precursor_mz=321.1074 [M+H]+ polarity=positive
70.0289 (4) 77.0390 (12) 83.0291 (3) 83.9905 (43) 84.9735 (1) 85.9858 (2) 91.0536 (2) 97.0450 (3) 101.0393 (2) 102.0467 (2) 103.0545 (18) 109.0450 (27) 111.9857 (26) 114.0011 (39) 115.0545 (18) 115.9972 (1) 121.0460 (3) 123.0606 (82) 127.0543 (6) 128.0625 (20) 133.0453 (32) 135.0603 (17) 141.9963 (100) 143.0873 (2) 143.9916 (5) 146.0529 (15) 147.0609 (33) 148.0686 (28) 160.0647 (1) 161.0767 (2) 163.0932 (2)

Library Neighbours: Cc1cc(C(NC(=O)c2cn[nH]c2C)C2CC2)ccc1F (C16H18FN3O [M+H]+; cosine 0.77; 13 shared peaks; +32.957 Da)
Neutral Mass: 320.0995
Formula: C16H17FN2O2S
Fragments: 148.0686 C10H9F+; 147.0609 C10H8F+; 141.9963 C5H4NO2S+; 133.0453 C9H6F+; 123.0606 C8H8F+; 114.0011 C4H4NOS+; 109.0450 C7H6F+; 83.9905 C3H2NS+
Groups: amide, alcohol, benzene ring, pyrrolidine, thiazole, aryl fluoride
Smiles: Cc1cc(F)ccc1C1CCCN1C(=O)c1csc(CO)n1
Instrument: Bruker timsTOF Pro 2
Collision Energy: 60 eV
Ccs: 170.8
